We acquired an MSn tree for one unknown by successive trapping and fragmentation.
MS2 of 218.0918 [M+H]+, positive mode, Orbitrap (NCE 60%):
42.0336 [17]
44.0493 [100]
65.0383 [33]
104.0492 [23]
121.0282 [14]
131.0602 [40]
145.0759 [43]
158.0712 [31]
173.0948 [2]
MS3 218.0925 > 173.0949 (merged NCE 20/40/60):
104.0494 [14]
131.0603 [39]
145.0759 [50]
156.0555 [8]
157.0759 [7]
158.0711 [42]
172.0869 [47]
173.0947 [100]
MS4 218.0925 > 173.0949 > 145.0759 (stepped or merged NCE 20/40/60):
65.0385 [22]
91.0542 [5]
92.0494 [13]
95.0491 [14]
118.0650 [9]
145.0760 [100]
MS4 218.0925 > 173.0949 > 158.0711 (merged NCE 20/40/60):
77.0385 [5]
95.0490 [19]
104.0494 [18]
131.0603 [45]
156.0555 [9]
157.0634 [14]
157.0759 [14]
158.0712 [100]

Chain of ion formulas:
C11H12N3O2+ -(CHO2)-> C10H11N3+ -(CH2N)-> C9H9N2+
C11H12N3O2+ -(CHO2)-> C10H11N3+ -(CH3)-> C9H8N3+
Question: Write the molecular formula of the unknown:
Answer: C11H11N3O2
Question: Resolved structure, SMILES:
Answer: Cn1cc(Nc2cccc(C(=O)O)c2)cn1
Question: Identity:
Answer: 3-[(1-methyl-1H-pyrazol-4-yl)amino]benzoic acid
